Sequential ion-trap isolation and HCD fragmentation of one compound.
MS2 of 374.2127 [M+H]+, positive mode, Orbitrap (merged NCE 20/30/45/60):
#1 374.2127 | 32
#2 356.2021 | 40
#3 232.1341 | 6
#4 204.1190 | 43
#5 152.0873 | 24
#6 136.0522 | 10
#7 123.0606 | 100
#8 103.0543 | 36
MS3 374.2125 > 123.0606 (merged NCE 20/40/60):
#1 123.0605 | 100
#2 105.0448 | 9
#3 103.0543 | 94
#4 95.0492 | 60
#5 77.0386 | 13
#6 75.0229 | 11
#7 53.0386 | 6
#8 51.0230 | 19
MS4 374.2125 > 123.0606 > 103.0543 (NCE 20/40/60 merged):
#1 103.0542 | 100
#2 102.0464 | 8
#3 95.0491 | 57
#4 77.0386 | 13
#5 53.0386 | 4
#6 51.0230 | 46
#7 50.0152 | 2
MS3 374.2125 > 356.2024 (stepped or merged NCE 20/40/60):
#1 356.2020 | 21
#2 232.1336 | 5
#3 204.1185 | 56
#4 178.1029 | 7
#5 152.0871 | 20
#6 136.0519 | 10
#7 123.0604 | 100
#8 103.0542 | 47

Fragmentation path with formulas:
C22H29FNO3+ -(C14H21NO3)-> C8H8F+ -(FH)-> C8H7+
C22H29FNO3+ -(H2O)-> C22H27FNO2+
Proposed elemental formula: C22H28FNO3. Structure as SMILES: COc1cccc(C(O)C2CCN(CCc3ccc(F)cc3)CC2)c1OC. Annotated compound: Volinanserin.
